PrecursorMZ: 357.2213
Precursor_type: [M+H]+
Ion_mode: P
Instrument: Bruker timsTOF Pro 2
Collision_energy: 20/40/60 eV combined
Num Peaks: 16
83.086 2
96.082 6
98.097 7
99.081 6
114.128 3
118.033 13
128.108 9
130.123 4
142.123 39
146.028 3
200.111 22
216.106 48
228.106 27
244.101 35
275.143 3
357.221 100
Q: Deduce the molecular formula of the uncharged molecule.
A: C18H32N2O3S
Q: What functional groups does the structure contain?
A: amide; methoxy; thioether; piperidine
Q: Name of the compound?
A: N-cyclohexyl-2-{[2-(3-methoxy-4-methylpiperidin-1-yl)-2-oxoethyl]sulfanyl}-N-methylacetamide
Q: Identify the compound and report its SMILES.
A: COC1CN(C(=O)CSCC(=O)N(C)C2CCCCC2)CCC1C
